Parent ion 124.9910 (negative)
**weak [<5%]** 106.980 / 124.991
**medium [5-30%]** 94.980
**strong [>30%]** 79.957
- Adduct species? [M-H]-
- Exact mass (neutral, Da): 125.9987
- Based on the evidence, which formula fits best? C2H6O4S
- Substructure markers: 79.957 = SO3 radical anion
- Which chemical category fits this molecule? Organosulfonic acids and derivatives
- Proposed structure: O=S(=O)(O)CCO
- Identity: Isethionic acid
- Which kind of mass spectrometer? Orbitrap ID-X
- Collision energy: 45% (normalized)
